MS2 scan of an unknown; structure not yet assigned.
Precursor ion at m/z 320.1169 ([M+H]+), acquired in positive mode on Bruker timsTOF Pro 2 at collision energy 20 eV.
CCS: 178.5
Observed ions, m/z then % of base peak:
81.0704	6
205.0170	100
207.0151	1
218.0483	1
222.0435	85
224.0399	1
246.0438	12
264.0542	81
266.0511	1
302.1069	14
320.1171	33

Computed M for [M+H]+: 320.1169 - 1.0073 = 319.1096
55 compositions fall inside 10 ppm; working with C16H18ClN3O2 (+2.7 ppm; RDBE 9).
Which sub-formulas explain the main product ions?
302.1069 C16H17ClN3O+, loss of water (H2O)
264.0542 C12H11ClN3O2+, loss of C4H8
246.0438 C12H9ClN3O+, loss of C4H10O
222.0435 C10H9ClN3O+, loss of C6H10O
205.0170 C10H6ClN2O+, loss of C6H13NO
81.0704 C6H9+, loss of C10H10ClN3O2
Structural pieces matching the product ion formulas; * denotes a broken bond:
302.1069 *CC(CC(*)(C)C)NC(=O)c1ccn(-c2ccc(Cl)cc2)n1
264.0542 *OCC(*)NC(=O)c1ccn(-c2ccc(Cl)cc2)n1
222.0435 *NC(=O)c1ccn(-c2ccc(Cl)cc2)n1
205.0170 *C(=O)c1ccn(-c2ccc(Cl)cc2)n1
The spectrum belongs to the C16H18ClN3O2 compound CC1(C)CC(NC(=O)c2ccn(-c3ccc(Cl)cc3)n2)CO1.
